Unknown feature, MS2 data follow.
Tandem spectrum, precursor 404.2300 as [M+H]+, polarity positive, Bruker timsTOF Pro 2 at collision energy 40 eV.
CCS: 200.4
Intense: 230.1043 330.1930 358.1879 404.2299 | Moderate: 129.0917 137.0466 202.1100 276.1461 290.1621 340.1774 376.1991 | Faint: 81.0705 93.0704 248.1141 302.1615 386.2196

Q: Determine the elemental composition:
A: C20H29N5O4
Q: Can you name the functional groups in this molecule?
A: ester, alcohol, aniline nitrogen, piperidine, imidazole, pyrimidine
Q: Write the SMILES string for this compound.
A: CCOC(=O)C1CCCN(c2ncnc3c2ncn3CC(CO)C2CCOC2)C1
